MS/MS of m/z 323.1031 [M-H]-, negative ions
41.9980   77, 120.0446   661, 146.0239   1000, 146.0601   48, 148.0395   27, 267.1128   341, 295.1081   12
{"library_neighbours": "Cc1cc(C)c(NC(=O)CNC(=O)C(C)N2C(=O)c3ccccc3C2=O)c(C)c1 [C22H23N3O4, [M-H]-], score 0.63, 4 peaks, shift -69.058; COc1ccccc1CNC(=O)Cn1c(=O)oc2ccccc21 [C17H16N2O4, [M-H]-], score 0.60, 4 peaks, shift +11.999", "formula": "C18H16N2O4", "fragments": "267.1128 C16H15N2O2-, 146.0239 C8H4NO2-, 120.0446 C7H6NO-", "rdbe": "12", "smiles": "O=C1c2ccccc2C(O)N1CCN1C(=O)c2ccccc2C1O", "name": "2,2'-ethane-1,2-diylbis(3-hydroxy-2,3-dihydro-1H-isoindol-1-one)", "instrument": "Orbitrap ID-X", "collision_energy": "NCE 30%"}
